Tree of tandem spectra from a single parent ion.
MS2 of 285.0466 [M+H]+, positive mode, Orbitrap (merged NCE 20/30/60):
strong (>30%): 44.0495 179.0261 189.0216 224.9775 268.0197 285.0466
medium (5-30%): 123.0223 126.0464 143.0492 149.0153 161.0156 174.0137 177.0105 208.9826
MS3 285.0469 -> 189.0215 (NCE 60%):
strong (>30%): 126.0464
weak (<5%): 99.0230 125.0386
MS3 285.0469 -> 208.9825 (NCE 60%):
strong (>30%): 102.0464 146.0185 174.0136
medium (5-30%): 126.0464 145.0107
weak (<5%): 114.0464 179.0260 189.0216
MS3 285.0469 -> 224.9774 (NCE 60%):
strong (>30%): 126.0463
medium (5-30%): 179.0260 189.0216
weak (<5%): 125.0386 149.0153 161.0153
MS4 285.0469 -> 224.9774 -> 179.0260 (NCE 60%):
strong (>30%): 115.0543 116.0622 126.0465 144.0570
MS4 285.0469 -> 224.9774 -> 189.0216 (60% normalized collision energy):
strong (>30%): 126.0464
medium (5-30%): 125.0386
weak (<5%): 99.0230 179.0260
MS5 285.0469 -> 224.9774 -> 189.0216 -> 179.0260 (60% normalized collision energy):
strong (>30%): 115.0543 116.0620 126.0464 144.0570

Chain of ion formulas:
C12H14ClN2O2S+ -(C2H8N2O)-> C10H6ClOS+
C12H14ClN2O2S+ -(C2H8N2)-> C10H6ClO2S+
1. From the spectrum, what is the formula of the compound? C12H13ClN2O2S
2. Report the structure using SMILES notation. NCCNS(=O)(=O)c1cccc2c(Cl)cccc12
3. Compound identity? N-(2-Aminoethyl)-5-chloronaphthalene-1-sulfonamide
